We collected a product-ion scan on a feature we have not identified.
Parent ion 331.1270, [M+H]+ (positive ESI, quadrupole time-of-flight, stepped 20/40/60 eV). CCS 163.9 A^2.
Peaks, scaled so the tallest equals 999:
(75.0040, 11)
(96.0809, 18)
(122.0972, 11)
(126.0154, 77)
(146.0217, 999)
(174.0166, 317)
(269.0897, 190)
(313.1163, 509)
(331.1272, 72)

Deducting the [M+H]+ adduct from the precursor gives 331.1270 - 1.0073 = 330.1197 Da.
Formula: C15H17F3N2O3, +1.8 ppm, RDBE 7 (one of 66 candidates at 10 ppm).
Which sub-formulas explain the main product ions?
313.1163 C15H16F3N2O2+, loss of water (H2O)
269.0897 C13H12F3N2O+, loss of C2H6O2
174.0166 C7H3F3NO+, loss of C8H15NO2
146.0217 C6H3F3N+, loss of C9H15NO3
126.0154 C6H2F2N+, loss of C9H16FNO3
Identity: 3-{1-[3-(trifluoromethyl)pyridine-2-carbonyl]piperidin-3-yl}propanoic acid, C15H17F3N2O3, structure O=C(O)CCC1CCCN(C(=O)c2ncccc2C(F)(F)F)C1.
